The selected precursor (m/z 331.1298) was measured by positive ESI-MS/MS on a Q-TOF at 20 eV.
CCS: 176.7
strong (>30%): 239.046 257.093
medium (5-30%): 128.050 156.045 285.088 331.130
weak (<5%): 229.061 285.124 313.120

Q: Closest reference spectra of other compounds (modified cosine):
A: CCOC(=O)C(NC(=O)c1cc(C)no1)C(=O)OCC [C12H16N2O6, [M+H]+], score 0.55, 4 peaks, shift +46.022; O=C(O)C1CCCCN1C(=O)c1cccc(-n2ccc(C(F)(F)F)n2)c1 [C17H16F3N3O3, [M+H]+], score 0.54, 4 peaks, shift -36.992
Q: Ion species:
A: [M+H]+
Q: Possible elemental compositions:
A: C16H24FO2PS (+2.0 ppm), C17H18N2O5 (+2.9 ppm), C15H15FN6O2 (-4.6 ppm), C12H19ClN6O3 (+5.5 ppm), C11H27N2O3PS2 (+7.4 ppm); 61 CHNOPSFCl formulas within 10 ppm
Q: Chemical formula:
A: C17H18N2O5
Q: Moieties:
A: ester, amide, benzene ring, pyridine
Q: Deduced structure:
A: CCOC(=O)C(NC(=O)c1nccc2ccccc12)C(=O)OCC
Q: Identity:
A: 1,3-diethyl 2-[(isoquinolin-1-yl)formamido]propanedioate
